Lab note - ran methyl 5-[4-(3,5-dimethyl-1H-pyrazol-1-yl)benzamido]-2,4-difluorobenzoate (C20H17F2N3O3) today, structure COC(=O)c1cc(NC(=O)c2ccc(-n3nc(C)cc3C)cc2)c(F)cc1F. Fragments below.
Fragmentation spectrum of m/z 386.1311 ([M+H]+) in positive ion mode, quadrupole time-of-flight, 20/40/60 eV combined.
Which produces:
130.066[0.103], 171.092[0.126], 186.037[0.095] <C8H6F2NO2+>, 199.087[0.388], 334.099[0.095] <C19H13FN3O2+>, 354.106[0.213] <C19H14F2N3O2+>, 386.132[1.000] <C20H18F2N3O3+>
